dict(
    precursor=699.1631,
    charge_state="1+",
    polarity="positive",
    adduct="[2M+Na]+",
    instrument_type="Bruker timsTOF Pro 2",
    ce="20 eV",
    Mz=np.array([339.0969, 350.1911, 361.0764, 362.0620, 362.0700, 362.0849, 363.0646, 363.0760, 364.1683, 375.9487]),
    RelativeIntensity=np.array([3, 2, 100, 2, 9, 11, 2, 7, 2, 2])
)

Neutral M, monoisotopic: 338.0871. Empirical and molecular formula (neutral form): C14H18N4O2S2.
